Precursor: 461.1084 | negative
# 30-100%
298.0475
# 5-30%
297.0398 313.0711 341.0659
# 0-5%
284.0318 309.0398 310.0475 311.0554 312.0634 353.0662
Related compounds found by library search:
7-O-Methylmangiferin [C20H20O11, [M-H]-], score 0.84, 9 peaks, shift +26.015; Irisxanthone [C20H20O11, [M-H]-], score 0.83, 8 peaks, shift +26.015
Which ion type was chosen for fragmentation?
[M-H]-
Formula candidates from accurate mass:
C16H26ClF6O4P (-1.0 ppm), C22H22O11 (-1.2 ppm), C20H21F3O9 (+4.1 ppm), C22H18F4N4OS (+4.2 ppm), C14H25F6N2O4PS (-4.3 ppm); 185 CHNOPSFCl formulas within 5 ppm
Proposed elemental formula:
C22H22O11
Neutral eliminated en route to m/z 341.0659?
C4H8O4
Which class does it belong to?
Phenylpropanoids and polyketides > Flavonoids
Predicted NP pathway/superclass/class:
Shikimates and Phenylpropanoids > Flavonoids > Flavones
Report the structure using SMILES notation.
COc1cc(-c2cc(=O)c3c(O)c(C4OC(CO)C(O)C(O)C4O)c(O)cc3o2)ccc1O
Identify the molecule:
Isoscoparin
Which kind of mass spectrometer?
Orbitrap ID-X
CE:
60% (normalized)
